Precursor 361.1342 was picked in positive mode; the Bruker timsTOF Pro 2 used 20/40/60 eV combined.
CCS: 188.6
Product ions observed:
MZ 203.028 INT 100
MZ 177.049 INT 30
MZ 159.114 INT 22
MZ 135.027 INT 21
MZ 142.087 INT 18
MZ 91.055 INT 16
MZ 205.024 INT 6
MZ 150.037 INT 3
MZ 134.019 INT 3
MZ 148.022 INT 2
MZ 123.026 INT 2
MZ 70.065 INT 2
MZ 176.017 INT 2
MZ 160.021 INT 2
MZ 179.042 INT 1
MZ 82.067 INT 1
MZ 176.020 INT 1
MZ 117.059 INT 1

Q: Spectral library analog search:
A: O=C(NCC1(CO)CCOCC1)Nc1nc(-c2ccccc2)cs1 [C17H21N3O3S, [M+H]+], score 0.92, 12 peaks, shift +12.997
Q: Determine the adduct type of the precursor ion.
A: [M+H]+
Q: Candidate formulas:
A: C24H21ClO (-3.2 ppm), C17H20N4O3S (+3.6 ppm), C13H26ClFN2O4S (-4.6 ppm); 93 CHNOPSFCl formulas within 10 ppm
Q: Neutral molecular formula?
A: C17H20N4O3S
Q: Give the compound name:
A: methyl 4-{[(4-phenyl-1,3-thiazol-2-yl)carbamoyl]amino}piperidine-1-carboxylate
Q: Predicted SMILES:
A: COC(=O)N1CCC(NC(=O)Nc2nc(-c3ccccc3)cs2)CC1
